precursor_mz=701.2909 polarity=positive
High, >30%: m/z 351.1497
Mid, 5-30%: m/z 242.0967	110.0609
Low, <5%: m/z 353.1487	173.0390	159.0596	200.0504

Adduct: [2M+H]+
Formula: C16H22N4O3S
Fragments: 110.0609 C6H8NO+
Smiles: c1(OC2CCN(S(=O)(=O)c3cn(C(C)C)cn3)C2)ccc(C)nc1
Name: 2-methyl-5-[(1-{[1-(propan-2-yl)-1H-imidazol-4-yl]sulfonyl}pyrrolidin-3-yl)oxy]pyridine
Instrument: Bruker timsTOF Pro 2
Collision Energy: stepped 20/40/60 eV
Ccs: 252.0
